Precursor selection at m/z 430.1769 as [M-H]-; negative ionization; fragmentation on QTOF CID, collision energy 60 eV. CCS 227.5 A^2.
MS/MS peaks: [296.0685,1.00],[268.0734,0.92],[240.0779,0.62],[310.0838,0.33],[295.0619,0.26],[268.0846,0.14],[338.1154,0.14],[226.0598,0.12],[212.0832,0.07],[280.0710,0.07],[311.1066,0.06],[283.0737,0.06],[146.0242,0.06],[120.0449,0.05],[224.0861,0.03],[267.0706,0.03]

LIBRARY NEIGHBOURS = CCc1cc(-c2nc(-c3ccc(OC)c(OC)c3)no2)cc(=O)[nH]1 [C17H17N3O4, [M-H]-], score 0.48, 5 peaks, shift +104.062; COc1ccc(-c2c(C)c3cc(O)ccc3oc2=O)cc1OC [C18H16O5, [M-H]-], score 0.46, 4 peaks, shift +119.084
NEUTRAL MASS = 431.1845
FORMULA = C25H25N3O4
FRAGMENTS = 338.1154 C18H16N3O4-; 310.0838 C16H12N3O4-; 283.0737 C15H11N2O4-; 212.0832 C12H10N3O-; 120.0449 C7H6NO-
NEUTRAL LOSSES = C7H8 (toluene) to 338.1154
SMILES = C(c1ccccc1)N1CCc2nc(C=Cc3cc(OC)c4c(c3)OCCO4)[nH]c(=O)c2C1
